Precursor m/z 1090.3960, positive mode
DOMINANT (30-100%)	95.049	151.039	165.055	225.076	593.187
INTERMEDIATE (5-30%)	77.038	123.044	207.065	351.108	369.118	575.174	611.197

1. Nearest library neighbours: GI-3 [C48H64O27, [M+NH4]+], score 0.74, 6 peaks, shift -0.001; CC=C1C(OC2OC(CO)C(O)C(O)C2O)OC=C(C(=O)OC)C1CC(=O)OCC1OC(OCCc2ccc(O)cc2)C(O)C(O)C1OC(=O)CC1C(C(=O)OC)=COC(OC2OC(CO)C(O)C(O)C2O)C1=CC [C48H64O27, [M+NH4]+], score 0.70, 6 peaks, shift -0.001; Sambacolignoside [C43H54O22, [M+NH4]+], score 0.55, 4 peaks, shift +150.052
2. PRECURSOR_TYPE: [M+NH4]+
3. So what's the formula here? C48H64O27
4. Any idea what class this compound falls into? Lipids and lipid-like molecules > Saccharolipids
5. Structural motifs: ester, phenol, alcohol, methoxy, glycoside, benzene ring
6. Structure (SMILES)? CC=C1C(OC2OC(CO)C(O)C(O)C2O)OC=C(C(=O)OC)C1CC(=O)OCC1OC(OCCc2ccc(O)cc2)C(OC(=O)CC2C(C(=O)OC)=COC(OC3OC(CO)C(O)C(O)C3O)C2=CC)C(O)C1O
7. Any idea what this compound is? Oleonuezhenide
8. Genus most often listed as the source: Ligustrum
9. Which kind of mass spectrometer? Orbitrap ID-X, MSn scans merged into one pseudo-MS2
10. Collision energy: merged NCE 15/20/40/60
